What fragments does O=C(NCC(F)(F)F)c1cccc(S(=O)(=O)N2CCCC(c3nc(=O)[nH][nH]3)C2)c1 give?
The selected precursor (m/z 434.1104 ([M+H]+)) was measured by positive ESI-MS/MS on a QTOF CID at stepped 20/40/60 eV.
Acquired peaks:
434.1117 100 C16H19F3N5O4S+
353.0931 3
335.0819 63 C14H15N4O4S+
287.1145 5
202.0482 2 C9H7F3NO+
174.0534 2
168.9960 35
167.0932 5 C7H11N4O+
153.0011 4
151.0746 2
136.0513 2
121.0290 17
120.0213 3
105.0342 29
104.0261 3
93.0342 3
83.0736 2 C5H9N+
77.0395 6
CCS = 191.3
